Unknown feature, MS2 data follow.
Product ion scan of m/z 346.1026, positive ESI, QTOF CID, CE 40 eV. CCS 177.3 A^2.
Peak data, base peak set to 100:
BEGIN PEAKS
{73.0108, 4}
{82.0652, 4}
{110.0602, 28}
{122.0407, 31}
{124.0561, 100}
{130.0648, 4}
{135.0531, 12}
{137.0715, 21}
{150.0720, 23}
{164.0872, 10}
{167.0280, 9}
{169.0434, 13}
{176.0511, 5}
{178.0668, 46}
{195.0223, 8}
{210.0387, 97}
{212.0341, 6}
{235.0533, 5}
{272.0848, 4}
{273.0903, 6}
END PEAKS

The [M+H]+ assignment implies a neutral mass of 346.1026 - 1.0073 = 345.0953 Da.
formula_candidates=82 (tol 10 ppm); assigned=C17H16FN3O2S; error=+1.7 ppm; rdbe=11
Which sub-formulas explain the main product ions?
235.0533 C11H11N2O2S+, loss of C6H6FN
210.0387 C10H9FNOS+, loss of C7H8N2O
195.0223 C8H7N2O2S+, loss of C9H10FN
178.0668 C10H9FNO+, loss of C7H8N2OS
176.0511 C10H7FNO+, loss of C7H10N2OS
169.0434 C7H9N2OS+, loss of C10H8FNO
150.0720 C9H9FN+, loss of C8H8N2O2S
124.0561 C7H7FN+, loss of C10H10N2O2S
122.0407 C7H5FN+, loss of C10H12N2O2S
For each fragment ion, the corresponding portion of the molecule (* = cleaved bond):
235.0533 *CCC(Sc1nc(=O)ccn1C1CC1)C(*)=O
210.0387 *SC1CCN(c2ccccc2F)C1=O
178.0668 *C1CCN(c2ccccc2F)C1=O
176.0511 *C1CCN(c2ccccc2F)C1=O
What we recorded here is 1-cyclopropyl-2-{[1-(2-fluorophenyl)-2-oxopyrrolidin-3-yl]sulfanyl}-1,4-dihydropyrimidin-4-one, with formula C17H16FN3O2S and SMILES C1CC1n1ccc(=O)nc1SC1CCN(c2ccccc2F)C1=O.
